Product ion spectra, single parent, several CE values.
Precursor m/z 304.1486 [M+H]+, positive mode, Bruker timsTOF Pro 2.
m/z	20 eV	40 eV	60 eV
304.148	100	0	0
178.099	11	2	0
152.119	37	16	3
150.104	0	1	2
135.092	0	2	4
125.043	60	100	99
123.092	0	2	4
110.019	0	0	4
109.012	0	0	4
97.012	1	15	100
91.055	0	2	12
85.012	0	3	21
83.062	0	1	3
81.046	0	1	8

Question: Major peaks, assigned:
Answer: 178.099 C9H12N3O+, 152.119 C8H14N3+, 125.043 C7H9S+, 85.012 C4H5S+
Question: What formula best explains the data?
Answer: C16H21N3OS
Question: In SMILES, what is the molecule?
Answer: CC(C)(C(=O)N1CCCC(c2ccn[nH]2)C1)c1cccs1
